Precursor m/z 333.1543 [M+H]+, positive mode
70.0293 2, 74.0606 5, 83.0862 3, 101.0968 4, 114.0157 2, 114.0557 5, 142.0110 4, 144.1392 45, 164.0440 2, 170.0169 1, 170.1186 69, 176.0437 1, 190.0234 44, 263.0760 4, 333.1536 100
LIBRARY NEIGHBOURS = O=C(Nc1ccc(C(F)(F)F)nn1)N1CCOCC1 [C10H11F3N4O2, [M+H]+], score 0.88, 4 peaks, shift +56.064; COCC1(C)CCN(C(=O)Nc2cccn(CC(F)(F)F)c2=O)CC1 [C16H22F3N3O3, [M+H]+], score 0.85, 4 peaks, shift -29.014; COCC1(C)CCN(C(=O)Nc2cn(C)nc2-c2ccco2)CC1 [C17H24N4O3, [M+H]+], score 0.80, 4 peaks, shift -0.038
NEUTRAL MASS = 332.1460
FORMULA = C14H19F3N4O2
PRECURSOR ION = C14H20F3N4O2+
RDBE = 6
SMILES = C(=O)(Nc1ccc(C(F)(F)F)nn1)N1CCOC(C(C)(C)C)C1
INSTRUMENT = Bruker timsTOF Pro 2
COLLISION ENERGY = stepped 20/40/60 eV
CCS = 180.4
